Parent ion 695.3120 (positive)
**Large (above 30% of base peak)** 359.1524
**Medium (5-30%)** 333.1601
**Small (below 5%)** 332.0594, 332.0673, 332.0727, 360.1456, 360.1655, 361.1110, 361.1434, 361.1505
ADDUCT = [2M+Na]+
FORMULA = C16H24N4O2S
INSTRUMENT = Bruker timsTOF Pro 2
COLLISION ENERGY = stepped 20/40/60 eV
CCS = 257.5
